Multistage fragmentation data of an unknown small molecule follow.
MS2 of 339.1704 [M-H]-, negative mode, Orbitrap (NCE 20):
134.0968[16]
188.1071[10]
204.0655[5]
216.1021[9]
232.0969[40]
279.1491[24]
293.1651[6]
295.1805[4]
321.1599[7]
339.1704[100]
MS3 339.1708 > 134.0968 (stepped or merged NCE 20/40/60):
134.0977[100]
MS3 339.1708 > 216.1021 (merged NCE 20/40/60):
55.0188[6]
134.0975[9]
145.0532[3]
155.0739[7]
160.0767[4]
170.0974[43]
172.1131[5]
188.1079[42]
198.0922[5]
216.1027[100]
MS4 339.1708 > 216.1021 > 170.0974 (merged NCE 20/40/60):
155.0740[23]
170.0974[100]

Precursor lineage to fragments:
C20H23N2O3- -(C11H11NO3)-> C9H12N-
C20H23N2O3- -(C7H9NO)-> C13H14NO2- -(CH2O2)-> C12H12N-
FORMULA	C20H24N2O3
SMILES	CCc1cccc(C)c1NC(=O)CC(NCc1ccccc1)C(=O)O
